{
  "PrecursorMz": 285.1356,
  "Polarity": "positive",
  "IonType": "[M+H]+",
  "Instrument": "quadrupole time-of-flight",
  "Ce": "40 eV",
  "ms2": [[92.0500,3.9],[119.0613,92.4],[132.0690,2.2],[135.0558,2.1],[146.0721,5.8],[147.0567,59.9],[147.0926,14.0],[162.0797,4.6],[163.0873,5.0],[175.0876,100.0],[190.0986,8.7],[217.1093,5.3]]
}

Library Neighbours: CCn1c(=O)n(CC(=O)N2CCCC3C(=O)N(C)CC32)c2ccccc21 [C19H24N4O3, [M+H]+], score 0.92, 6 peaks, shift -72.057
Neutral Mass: 284.1273
Candidate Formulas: C13H21N2O3P (-2.3 ppm), C7H18ClFN8O (+2.5 ppm), C15H16N4O2 (+3.5 ppm); 26 CHNOPSFCl formulas within 10 ppm
Formula: C15H16N4O2
Fragments: 175.0876 C10H11N2O+, 147.0567 C8H7N2O+, 119.0613 C7H7N2+
Groups: benzene ring; imidazole
Smiles: C(c1noc(C2CC2)n1)n1c(=O)n(CC)c2ccccc21
